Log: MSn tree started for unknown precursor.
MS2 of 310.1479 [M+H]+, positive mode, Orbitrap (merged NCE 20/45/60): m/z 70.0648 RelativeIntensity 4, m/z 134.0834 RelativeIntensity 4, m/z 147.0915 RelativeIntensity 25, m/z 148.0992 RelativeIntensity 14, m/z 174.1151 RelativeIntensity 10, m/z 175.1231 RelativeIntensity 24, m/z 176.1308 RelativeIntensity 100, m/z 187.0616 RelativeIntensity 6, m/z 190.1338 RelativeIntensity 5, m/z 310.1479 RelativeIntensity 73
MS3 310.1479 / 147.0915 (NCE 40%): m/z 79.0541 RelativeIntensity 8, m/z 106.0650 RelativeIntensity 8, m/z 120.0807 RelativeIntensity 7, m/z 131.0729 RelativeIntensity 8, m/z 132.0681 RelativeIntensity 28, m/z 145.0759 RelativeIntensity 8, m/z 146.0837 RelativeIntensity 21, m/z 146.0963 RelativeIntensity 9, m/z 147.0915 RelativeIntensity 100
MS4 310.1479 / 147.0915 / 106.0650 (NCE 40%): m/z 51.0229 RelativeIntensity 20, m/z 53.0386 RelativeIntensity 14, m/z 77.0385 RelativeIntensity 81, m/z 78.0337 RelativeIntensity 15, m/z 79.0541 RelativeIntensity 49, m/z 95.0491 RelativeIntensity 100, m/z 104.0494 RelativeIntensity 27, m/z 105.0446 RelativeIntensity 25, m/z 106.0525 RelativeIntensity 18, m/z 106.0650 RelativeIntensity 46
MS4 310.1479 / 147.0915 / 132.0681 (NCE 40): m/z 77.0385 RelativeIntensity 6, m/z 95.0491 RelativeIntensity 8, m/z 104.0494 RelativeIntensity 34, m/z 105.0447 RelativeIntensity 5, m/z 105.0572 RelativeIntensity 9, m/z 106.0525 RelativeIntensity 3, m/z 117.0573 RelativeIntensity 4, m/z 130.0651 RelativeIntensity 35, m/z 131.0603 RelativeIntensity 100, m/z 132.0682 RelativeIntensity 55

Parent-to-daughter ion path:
C14H18F2N5O+, minus C5H7F2N3O gives C9H11N2+, minus C2H3N gives C7H8N+
C14H18F2N5O+, minus C5H7F2N3O gives C9H11N2+, minus CH3 gives C8H8N2+
FORMULA	C14H17F2N5O
SMILES	n1c(C)cc(CNc2nnc(C(F)F)o2)cc1N1CCCC1
